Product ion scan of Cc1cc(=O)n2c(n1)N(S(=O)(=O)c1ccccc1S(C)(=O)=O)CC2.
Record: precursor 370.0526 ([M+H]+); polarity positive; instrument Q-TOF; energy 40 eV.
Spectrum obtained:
(226.098 24) | (218.978 100) <C7H7O4S2+> | (152.083 65) <C7H10N3O+> | (150.067 36) <C7H8N3O+> | (125.006 3) <C6H5OS+> | (123.080 2) | (111.027 4) <C6H7S+> | (109.029 74) | (108.056 3) <C5H6N3+> | (107.050 4) | (97.011 3) <C5H5S+> | (91.056 7) | (81.035 25)
Ion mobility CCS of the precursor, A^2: 173.0
